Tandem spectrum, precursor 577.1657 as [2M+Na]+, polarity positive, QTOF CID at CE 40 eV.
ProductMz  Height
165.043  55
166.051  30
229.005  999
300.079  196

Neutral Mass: 277.0885
Formula: C13H15N3O2S
Fragments: 229.005 C9H6N2NaO2S+, 165.043 C9H6N2Na+
Rdbe: 8
Groups: aniline nitrogen; sulfonamide; benzene ring; pyridine; pyrrolidine
Smiles: c1(NS(=O)(=O)N2CCCC2)cccc2cccnc12
